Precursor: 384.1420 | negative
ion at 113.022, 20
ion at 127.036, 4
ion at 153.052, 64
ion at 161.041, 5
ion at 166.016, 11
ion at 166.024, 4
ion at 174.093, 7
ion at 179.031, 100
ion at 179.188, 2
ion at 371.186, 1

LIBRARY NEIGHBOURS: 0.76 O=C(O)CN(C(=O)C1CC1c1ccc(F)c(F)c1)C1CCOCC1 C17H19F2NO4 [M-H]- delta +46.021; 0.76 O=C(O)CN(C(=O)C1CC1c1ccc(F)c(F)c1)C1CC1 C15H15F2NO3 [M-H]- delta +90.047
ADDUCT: [M-H]-
NEUTRAL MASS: 385.1489
FORMULA: C22H21F2NO3
PRECURSOR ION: C22H20F2NO3-
FRAGMENTS: 179.031 C10H5F2O-, 174.093 C11H12NO-, 166.024 C9H4F2O-, 161.041 C10H6FO-, 153.052 C9H7F2-, 127.036 C7H5F2-, 113.022 C6H3F2-
SMILES: O=C(C1CC1c1ccc(F)c(F)c1)N1CCC(C(=O)O)(c2ccccc2)CC1
INSTRUMENT: Bruker timsTOF Pro 2
COLLISION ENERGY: 40 eV
CCS: 210.4
